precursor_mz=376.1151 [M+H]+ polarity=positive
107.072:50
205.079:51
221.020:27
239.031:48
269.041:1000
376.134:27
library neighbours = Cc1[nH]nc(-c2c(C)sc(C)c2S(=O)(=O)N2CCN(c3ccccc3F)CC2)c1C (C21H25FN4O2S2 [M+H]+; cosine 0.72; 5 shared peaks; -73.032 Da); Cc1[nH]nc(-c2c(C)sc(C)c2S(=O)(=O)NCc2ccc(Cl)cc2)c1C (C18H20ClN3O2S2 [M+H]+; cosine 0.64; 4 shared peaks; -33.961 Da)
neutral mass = 375.1075
candidate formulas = C18H21N3O2S2 (+0.8 ppm), C15H22FN3O3S2 (-2.2 ppm), C13H16F3N7OS (-2.9 ppm), C13H22ClF3N3O2P (-3.2 ppm), C13H23ClFNO8 (-4.8 ppm); 58 CHNOPSFCl formulas within 5 ppm
formula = C18H21N3O2S2
name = 4-(3,4-DIMETHYL-1H-PYRAZOL-5-YL)-2,5-DIMETHYL-N-(3-METHYLPHENYL)THIOPHENE-3-SULFONAMIDE
smiles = Cc1cccc(NS(=O)(=O)c2c(C)sc(C)c2-c2n[nH]c(C)c2C)c1
instrument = Orbitrap ID-X
collision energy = 30% (normalized)
